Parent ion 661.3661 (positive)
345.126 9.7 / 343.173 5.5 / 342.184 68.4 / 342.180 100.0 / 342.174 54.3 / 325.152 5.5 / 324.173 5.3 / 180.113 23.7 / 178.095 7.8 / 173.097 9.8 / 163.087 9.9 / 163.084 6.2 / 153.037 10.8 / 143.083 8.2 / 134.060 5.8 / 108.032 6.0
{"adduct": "[2M+Na]+", "neutral_mass": "319.1896", "formula": "C17H25N3O3", "fragments": "342.180 C17H25N3NaO3+; 180.113 C9H14N3O+; 178.095 C7H13N3NaO+; 163.087 C9H11N2O+; 163.084 C7H12N2NaO+", "smiles": "Cc1cc(C)cc(OCC(=O)N2CCCN(CC(N)=O)CC2)c1", "instrument": "Bruker timsTOF Pro 2", "collision_energy": "60 eV", "ccs": "248.2"}
